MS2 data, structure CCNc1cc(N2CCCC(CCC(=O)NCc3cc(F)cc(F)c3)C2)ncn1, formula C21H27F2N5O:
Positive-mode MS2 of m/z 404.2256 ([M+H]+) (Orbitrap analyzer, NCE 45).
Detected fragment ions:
127.035 10
139.098 6
151.098 10
205.145 7
217.145 100
233.175 5
243.160 3
261.171 63
404.226 34
